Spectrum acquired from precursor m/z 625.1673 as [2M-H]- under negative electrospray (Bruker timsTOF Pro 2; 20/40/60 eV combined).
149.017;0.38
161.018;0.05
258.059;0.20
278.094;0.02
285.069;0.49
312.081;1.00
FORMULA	C16H15N3O2S
SMILES	Cc1ccc(C(=O)N2CCc3c(sc(N)c3C#N)C2)cc1O
